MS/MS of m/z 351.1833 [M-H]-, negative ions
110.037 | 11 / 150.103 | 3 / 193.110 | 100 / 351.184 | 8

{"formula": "C20H24N4O2", "fragments": "193.110 C9H13N4O-, 110.037 C4H4N3O-", "smiles": "Cc1ccc(C=CCC(=O)N2CCCCC2c2[nH]ncc2C(N)=O)cc1", "name": "5-{1-[4-(4-methylphenyl)but-3-enoyl]piperidin-2-yl}-1H-pyrazole-4-carboxamide", "instrument": "Bruker timsTOF Pro 2", "collision_energy": "20/40/60 eV combined", "ccs": "192.3"}
